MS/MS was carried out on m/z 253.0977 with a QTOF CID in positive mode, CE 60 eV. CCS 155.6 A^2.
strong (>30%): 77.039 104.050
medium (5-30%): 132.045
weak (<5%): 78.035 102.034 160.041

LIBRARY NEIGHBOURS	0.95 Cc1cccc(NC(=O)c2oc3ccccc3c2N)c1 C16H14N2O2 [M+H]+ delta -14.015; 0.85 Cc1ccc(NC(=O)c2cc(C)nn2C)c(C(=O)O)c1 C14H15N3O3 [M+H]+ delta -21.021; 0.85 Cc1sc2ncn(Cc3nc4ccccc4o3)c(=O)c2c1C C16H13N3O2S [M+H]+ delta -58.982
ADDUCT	[M+H]+
NEUTRAL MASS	252.0899
FORMULA	C15H12N2O2
PRECURSOR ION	C15H13N2O2+
GROUPS	amide, benzene ring, furan
SMILES	Nc1c(C(=O)Nc2ccccc2)oc2ccccc12
